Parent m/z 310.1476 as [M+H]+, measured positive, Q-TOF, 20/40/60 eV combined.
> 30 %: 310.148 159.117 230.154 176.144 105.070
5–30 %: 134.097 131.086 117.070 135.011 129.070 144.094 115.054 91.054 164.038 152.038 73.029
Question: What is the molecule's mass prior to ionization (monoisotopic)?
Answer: 309.1399
Question: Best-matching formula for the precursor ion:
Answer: C16H24NO3S+
Question: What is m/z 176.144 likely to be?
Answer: C12H18N+
Question: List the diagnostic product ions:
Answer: 91.054 = benzyl/tropylium
Question: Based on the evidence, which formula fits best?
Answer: C16H23NO3S
Question: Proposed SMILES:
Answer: Cc1ccccc1C1CC(C)N(C(=O)CCS(C)(=O)=O)C1
